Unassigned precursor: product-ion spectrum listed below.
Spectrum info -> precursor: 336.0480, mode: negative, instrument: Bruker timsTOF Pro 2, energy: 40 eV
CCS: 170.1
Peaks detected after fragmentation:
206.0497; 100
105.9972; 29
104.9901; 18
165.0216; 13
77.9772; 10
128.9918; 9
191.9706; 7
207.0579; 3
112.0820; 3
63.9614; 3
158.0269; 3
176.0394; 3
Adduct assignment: [M-H]-. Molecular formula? C13H17ClFNO4S. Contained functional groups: sulfonamide, benzene ring, aryl fluoride, aryl chloride. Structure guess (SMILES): CC(NS(=O)(=O)CC1COCOC1)c1c(F)cccc1Cl.
